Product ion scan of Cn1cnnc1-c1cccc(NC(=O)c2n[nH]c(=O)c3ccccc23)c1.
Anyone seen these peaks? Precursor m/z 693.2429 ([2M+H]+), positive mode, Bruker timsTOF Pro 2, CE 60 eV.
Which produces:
ions = {147.057: (4, "C8H7N2O+"), 173.037: 4, 175.099: (72, "C9H11N4+"), 201.078: (55, "C10H9N4O+"), 347.124: (100, "C18H15N6O2+")}
